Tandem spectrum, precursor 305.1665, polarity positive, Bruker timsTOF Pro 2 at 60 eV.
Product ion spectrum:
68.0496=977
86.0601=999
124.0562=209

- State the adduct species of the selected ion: [M+H]+
- Chemical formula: C17H21FN2O2
- Please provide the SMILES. O=C(C1CC(O)CN1)N1CC2(CCCC2)c2c(F)cccc21
- Compound: 5-({4'-fluoro-1',2'-dihydrospiro[cyclopentane-1,3'-indol]-1'-yl}carbonyl)pyrrolidin-3-ol
